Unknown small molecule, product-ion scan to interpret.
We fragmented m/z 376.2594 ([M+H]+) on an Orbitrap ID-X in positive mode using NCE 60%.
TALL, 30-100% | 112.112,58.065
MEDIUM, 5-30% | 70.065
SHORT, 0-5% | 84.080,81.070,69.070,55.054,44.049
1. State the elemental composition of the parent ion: C21H34N3O3+
2. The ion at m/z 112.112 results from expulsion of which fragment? C14H20N2O3
3. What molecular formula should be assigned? C21H33N3O3
4. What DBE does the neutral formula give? 7
5. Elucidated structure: COc1ccc(OC)c(CC(=O)N2CCN(CC3CCCCN3C)CC2)c1
